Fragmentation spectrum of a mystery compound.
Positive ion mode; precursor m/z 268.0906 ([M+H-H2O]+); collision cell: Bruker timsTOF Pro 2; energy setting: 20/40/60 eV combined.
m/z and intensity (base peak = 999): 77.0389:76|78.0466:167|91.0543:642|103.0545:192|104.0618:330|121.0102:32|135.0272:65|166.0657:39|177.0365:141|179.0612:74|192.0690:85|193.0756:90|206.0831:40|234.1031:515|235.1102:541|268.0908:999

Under [M+H-H2O]+, neutral M equals 268.0906 + 17.0033 = 285.0939 Da.
Candidates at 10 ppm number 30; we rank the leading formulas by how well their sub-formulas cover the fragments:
C15H15N3OS +1.1 ppm, 100%
C12H16FN3O2S -2.9 ppm, 96%
C13H20NO2PS -4.7 ppm, 94%
C14H20ClNOS -5.3 ppm, 94%
Taking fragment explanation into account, C15H15N3OS ranks highest (+1.1 ppm; RDBE 10).
Diagnostic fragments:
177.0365 C8H7N3S+, loss of C7H7
135.0272 C8H7S+, loss of C7H7N3
104.0618 C8H8+, loss of C7H6N3S
103.0545 C8H7+, loss of C7H7N3S
91.0543 C7H7+, loss of C8H7N3S; benzyl/tropylium
78.0466 C6H6+, loss of C9H8N3S
77.0389 C6H5+, loss of C9H9N3S; phenyl
Annotation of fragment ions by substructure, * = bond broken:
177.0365 *CSc1nnc(C)c(C)c1C#N
135.0272 *Cc1ccc(CS*)cc1
104.0618 *Cc1ccc(C*)cc1
103.0545 *Cc1ccc(C*)cc1
Best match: Cc1nnc(SCc2ccc(CO)cc2)c(C#N)c1C [C15H15N3OS]
